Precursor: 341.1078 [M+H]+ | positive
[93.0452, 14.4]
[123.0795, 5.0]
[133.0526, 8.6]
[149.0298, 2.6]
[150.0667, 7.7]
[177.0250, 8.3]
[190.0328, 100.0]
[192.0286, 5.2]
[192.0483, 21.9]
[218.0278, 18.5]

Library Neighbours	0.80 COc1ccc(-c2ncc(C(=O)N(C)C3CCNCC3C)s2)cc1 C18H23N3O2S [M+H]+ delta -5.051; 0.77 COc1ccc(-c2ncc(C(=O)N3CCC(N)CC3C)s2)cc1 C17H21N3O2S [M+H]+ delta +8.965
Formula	C17H16N4O2S
Smiles	COc1ccc(-c2ncc(C(=O)N(C)Cc3cnccn3)s2)cc1
Name	2-(4-methoxyphenyl)-N-methyl-N-[(pyrazin-2-yl)methyl]-1,3-thiazole-5-carboxamide
Instrument	Bruker timsTOF Pro 2
Collision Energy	40 eV
Ccs	182.9
